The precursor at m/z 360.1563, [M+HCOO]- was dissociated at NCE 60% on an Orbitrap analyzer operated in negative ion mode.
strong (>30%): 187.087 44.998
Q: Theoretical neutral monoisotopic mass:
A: 315.1583
Q: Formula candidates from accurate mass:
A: C17H21N3O3 (-0.6 ppm), C12H22ClN7O (+2.1 ppm), C10H18FN9O2 (+4.3 ppm); 17 CHNOPSFCl formulas within 5 ppm
Q: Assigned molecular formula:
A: C17H21N3O3
Q: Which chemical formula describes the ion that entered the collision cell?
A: C18H22N3O5-
Q: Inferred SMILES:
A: c1c(NC(=O)NCC2CCCO2)cc2c3c1CCC(=O)N3CC2
